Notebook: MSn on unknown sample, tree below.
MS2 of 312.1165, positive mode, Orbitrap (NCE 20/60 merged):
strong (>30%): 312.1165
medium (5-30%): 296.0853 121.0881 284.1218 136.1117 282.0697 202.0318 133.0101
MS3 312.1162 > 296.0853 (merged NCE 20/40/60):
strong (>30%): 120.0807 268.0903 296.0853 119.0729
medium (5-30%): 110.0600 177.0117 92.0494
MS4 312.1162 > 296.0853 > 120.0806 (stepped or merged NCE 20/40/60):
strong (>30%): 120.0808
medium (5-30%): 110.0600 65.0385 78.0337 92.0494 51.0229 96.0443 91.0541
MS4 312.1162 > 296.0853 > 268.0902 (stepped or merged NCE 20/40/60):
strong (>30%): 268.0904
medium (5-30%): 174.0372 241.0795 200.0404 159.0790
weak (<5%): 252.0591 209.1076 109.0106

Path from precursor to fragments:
C17H18N3OS+ -(CH4)-> C16H14N3OS+ -(C8H4N2OS)-> C8H10N+
C17H18N3OS+ -(CH4)-> C16H14N3OS+ -(CO)-> C15H14N3S+
Adduct: [M+H]+
Formula: C17H17N3OS
Smiles: CC(C)(C)c1cc(C(=O)Nc2nc3ccccc3s2)ccn1
